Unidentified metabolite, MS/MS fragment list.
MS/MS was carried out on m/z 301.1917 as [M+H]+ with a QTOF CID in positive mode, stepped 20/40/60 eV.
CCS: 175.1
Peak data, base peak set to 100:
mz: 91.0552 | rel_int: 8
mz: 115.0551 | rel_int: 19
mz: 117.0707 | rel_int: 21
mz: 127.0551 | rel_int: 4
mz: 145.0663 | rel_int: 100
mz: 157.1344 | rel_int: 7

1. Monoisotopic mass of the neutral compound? 300.1838
2. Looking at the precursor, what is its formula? C18H25N2O2+
3. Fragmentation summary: 157.1344 C8H17N2O+; 145.0663 C10H9O+; 117.0707 C9H9+; 115.0551 C9H7+; 91.0552 C7H7+
4. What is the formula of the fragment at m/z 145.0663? C10H9O+
5. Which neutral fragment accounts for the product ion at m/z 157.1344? C10H8O
6. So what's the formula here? C18H24N2O2
7. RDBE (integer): 8
8. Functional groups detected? amide, secondary amine, benzene ring, furan
9. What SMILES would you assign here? CC(=O)NC1CCC(NC(C)c2cc3ccccc3o2)CC1
